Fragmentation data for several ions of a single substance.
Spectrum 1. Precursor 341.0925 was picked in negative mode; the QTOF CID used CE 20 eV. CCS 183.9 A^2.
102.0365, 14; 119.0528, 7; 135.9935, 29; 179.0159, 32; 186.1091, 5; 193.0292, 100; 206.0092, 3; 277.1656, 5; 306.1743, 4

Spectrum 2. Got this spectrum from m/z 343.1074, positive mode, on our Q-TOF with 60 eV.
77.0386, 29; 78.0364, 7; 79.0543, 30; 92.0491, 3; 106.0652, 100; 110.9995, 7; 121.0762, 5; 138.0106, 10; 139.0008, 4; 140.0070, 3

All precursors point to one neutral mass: 342.0998 from 341.0925 as [M-H]-; 342.1001 from 343.1074 as [M+H]+.
formula	C16H15ClN6O
fragments	from the [M-H]- precursor, 193.0292 C8H6ClN4-; 102.0365 C7H4N-
smiles	Cc1cccnc1CNC(=O)Cn1nnc(-c2ccc(Cl)cc2)n1
